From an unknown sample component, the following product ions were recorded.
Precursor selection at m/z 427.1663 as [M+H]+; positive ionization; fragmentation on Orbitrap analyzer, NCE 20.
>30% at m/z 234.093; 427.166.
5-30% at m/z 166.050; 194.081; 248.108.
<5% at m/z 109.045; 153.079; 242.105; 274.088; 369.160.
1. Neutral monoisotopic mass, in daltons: 426.1591
2. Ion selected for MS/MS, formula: C23H24FN2O5+
3. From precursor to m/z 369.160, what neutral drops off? C2H2O2
4. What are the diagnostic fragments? 109.045 = fluorobenzyl
5. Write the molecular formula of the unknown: C23H23FN2O5
6. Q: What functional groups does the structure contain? amide; methoxy; benzene ring; pyridine; aryl fluoride
7. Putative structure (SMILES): COc1ccc(NC(=O)Cn2cc(OCc3ccccc3F)c(=O)cc2C)c(OC)c1
